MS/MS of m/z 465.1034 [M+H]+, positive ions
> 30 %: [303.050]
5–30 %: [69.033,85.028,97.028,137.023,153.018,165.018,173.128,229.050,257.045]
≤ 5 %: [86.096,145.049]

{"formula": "C21H20O12", "fragments": "303.050 C15H11O7+, 257.045 C14H9O5+, 165.018 C8H5O4+, 153.018 C7H5O4+, 145.049 C6H9O4+, 97.028 C5H5O2+, 85.028 C4H5O2+, 69.033 C4H5O+", "rdbe": "12", "instrument": "Orbitrap ID-X", "collision_energy": "stepped or merged NCE 15/20/60"}
